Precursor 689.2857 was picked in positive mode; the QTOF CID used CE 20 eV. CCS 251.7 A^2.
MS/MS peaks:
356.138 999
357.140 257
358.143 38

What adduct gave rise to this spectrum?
[2M+Na]+
What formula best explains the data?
C20H19N3O2
Best-matching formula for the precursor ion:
C40H38N6NaO4+
